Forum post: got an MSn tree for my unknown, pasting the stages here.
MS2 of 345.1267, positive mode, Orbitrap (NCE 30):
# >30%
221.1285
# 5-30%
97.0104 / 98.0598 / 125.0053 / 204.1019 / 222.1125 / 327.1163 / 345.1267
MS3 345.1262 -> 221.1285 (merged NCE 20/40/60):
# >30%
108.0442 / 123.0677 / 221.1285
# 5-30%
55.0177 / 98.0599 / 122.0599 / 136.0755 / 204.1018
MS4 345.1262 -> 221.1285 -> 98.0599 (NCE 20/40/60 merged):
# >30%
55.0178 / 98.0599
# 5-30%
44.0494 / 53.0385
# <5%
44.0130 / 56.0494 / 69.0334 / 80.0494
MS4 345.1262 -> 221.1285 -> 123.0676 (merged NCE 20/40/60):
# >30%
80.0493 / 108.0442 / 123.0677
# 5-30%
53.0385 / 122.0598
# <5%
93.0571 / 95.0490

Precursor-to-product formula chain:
C18H21N2O3S+ -(C6H4OS)-> C12H17N2O2+ -(C7H9NO)-> C5H8NO+
C18H21N2O3S+ -(C6H4OS)-> C12H17N2O2+ -(C5H8NO)-> C7H9NO+
1. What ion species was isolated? [M+H]+
2. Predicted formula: C18H20N2O3S
3. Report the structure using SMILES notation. COc1ccc(N2CC(CNC(=O)Cc3cccs3)CC2=O)cc1
